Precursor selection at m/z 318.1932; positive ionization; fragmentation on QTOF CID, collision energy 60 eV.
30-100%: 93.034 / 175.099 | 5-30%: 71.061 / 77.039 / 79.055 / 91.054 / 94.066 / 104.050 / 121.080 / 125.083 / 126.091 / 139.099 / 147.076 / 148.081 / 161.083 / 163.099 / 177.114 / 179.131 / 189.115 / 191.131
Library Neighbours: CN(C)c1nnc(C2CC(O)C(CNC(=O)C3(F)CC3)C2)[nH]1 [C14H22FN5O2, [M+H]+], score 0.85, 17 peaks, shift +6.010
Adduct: [M+H]+
Neutral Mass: 317.1852
Formula: C16H23N5O2
Fragments: 191.131 C10H15N4+; 177.114 C9H13N4+; 175.099 C9H11N4+; 163.099 C8H11N4+; 161.083 C8H9N4+; 94.066 C6H8N+; 93.034 C6H5O+; 77.039 C6H5+
Smiles: CN(C)c1nnc(C2CC(O)C(CNC(=O)C#CC3CC3)C2)[nH]1
